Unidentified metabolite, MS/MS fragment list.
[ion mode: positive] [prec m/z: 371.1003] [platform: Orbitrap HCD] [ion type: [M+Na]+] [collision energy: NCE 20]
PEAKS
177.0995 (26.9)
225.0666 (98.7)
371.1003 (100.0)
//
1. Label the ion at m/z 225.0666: C8H12F3N2S+
2. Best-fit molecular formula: C15H19F3N2O2S
3. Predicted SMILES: O=C(CN=S(=O)(c1ccccc1)C(F)(F)F)N1CCCCCC1
